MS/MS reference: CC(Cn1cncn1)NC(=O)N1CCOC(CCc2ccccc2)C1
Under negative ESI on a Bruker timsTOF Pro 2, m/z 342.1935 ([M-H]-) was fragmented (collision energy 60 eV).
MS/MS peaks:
tall: m/z 68.025
medium: m/z 133.067,131.051,77.038
short: m/z 115.057
